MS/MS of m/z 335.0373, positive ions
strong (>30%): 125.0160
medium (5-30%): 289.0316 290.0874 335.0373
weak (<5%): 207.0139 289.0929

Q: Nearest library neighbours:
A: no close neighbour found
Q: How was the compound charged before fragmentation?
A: [M+H]+
Q: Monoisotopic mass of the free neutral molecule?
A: 334.0291
Q: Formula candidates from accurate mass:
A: C9H6ClF3N8O (-1.5 ppm), C14H11ClN4O2S (+2.7 ppm), C9H19O7PS2 (-2.9 ppm), C16H12Cl2N2O2 (+7.3 ppm); 115 CHNOPSFCl formulas within 10 ppm
Q: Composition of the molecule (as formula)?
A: C14H11ClN4O2S
Q: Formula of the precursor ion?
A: C14H12ClN4O2S+
Q: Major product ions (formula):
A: 289.0316 C13H10ClN4S+, 125.0160 C7H6Cl+
Q: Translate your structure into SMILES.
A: O=C(Cc1csc(-c2nnc[nH]2)n1)OCc1ccc(Cl)cc1
Q: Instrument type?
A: Bruker timsTOF Pro 2
Q: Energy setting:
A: 20 eV
Q: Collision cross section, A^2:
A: 178.6
